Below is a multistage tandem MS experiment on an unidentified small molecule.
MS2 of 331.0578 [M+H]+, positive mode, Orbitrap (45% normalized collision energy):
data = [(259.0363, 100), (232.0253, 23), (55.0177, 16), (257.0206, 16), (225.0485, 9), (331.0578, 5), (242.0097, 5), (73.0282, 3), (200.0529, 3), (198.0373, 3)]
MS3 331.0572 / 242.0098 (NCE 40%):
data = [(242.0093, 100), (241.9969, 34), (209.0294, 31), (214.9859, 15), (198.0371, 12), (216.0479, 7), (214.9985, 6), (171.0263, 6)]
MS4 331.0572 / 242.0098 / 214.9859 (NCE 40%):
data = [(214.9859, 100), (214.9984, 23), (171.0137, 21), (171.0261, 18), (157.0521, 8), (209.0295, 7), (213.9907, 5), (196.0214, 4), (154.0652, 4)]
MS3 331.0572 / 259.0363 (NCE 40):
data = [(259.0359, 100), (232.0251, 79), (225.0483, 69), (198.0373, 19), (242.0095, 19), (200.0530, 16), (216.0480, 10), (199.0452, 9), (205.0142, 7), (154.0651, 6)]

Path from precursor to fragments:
C16H15N2O2S2+, minus C3H7NO2 gives C13H8NS2+, minus C2H3 gives C11H5NS2+
C16H15N2O2S2+, minus C3H4O2 gives C13H11N2S2+
FORMULA: C16H14N2O2S2
CLASS: Organoheterocyclic compounds / Thienopyrimidines
SMILES: Cc1ccc(-c2csc3ncnc(SCCC(=O)O)c23)cc1
NAME: TTP 22
